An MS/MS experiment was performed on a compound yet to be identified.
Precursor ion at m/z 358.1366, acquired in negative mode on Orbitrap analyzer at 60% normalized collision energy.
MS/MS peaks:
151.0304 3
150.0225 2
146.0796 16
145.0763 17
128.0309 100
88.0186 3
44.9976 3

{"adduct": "[M-H]-", "formula": "C19H19F2N3O2", "smiles": "c1(N2CC(CNC(=O)Nc3c(F)cccc3F)CC2=O)ccc(C)cc1"}
